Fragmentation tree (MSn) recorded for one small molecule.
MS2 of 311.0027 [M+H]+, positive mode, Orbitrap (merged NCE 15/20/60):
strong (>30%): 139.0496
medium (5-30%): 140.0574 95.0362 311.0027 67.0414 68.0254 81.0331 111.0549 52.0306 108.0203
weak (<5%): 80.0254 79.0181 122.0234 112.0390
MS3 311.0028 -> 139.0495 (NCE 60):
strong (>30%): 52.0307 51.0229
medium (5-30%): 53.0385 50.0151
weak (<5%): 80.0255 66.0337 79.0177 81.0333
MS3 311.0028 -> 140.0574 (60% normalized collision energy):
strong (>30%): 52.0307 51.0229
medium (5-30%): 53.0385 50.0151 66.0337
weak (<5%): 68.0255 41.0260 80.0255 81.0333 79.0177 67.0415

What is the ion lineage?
C12H12BrN2O3+ -(C6H5BrO)-> C6H7N2O2+
C12H12BrN2O3+ -(C6H4BrO)-> C6H8N2O2+
Anyone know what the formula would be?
C12H11BrN2O3
Connectivity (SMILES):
NNC(=O)c1ccc(COc2ccccc2Br)o1
